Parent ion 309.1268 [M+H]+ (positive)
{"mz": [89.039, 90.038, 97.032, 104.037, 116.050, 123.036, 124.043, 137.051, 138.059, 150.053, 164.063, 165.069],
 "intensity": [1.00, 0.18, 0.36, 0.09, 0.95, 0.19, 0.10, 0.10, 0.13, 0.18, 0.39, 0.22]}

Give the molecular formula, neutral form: C16H13FN6. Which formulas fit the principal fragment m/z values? 116.050 C8H6N+, 89.039 C7H5+. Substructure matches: aniline nitrogen; nitrile; benzene ring; aryl fluoride. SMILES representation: Cc1nnnn1-c1cc(NCc2cccc(C#N)c2)ccc1F. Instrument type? Bruker timsTOF Pro 2. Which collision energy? 60 eV. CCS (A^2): 169.5.
